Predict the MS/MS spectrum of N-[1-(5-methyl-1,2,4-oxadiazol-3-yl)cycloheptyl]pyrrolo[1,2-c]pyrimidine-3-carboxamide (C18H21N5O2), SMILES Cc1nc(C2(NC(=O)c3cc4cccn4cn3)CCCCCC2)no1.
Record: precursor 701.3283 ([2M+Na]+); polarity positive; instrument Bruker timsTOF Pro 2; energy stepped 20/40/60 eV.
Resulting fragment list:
362.160 100 C18H21N5NaO2+
145.041 8 C8H5N2O+
256.145 6 C15H18N3O+
278.127 5 C15H17N3NaO+
701.331 4
